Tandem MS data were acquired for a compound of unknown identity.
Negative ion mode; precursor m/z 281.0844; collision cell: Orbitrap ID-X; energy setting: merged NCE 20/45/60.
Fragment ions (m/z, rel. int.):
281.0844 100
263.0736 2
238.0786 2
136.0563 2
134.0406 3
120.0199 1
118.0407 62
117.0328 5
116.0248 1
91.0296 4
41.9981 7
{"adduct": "[M-H]-", "formula": "C15H11FN4O", "groups": "amide; benzene ring; pyridine; imidazole; aryl fluoride", "smiles": "O=C(c1ccnc2nc[nH]c12)N1CCc2ccc(F)cc21"}
